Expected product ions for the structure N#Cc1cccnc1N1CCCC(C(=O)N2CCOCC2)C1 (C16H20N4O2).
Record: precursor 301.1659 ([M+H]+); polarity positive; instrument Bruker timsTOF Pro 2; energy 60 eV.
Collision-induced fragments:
- Intense (>30%): 93.045 103.030 105.045 121.040 132.056 158.072
- Moderate (5-30%): 78.034 131.061 144.056 146.071 169.077 186.103
